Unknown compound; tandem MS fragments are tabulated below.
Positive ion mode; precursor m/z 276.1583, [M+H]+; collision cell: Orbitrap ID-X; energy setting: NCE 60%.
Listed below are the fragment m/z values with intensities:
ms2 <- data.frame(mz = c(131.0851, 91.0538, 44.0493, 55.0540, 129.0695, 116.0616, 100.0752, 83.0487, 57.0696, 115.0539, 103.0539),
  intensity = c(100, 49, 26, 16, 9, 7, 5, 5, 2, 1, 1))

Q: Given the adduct [M+H]+, what is the neutral mass? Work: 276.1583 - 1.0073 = 275.1510 Da.
Got 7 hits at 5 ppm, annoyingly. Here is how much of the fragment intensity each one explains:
C10H22N5O2P -0.3 ppm, 47%
C9H18FN7O2 +1.5 ppm, 99%
C16H21NO3 -4.1 ppm, 100%
C14H20F3NO +4.8 ppm, 47%
Taking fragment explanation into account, C16H21NO3 ranks highest (-4.1 ppm; RDBE 7).
Assigned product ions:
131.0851 C10H11+, loss of C6H11NO3
129.0695 C10H9+, loss of C6H13NO3
91.0538 C7H7+, loss of C9H15NO3; benzyl/tropylium
55.0540 C4H7+, loss of C12H15NO3
44.0493 C2H6N+, loss of C14H16O3
These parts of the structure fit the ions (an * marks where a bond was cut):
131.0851 *C1CCc2ccccc2C1
129.0695 *C1CCc2ccccc2C1
55.0540 *C(C)C(*)C
Candidate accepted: CC(NC(=O)C1CCc2ccccc2C1)C(C)C(=O)O, C16H21NO3.
